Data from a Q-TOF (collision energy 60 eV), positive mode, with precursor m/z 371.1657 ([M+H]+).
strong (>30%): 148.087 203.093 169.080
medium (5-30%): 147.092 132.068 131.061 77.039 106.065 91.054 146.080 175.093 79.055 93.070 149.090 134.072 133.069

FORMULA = C18H22N6OS
SMILES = Cc1nn(C)c(C)c1-c1cc(C(=O)Nc2nc3c(s2)CCCCC3)[nH]n1
